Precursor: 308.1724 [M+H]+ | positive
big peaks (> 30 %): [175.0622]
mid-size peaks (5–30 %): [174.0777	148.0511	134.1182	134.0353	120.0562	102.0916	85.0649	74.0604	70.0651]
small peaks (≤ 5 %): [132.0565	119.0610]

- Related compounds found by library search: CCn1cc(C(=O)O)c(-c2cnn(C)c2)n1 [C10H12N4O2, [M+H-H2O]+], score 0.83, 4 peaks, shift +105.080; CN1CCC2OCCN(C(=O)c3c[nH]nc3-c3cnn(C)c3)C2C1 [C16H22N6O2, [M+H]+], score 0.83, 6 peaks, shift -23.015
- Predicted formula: C14H21N5O3
- Structure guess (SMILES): COCCC(COC)NC(=O)c1c[nH]nc1-c1cnn(C)c1
- Which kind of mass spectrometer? Bruker timsTOF Pro 2
- Which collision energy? 40 eV
- CCS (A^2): 168.2
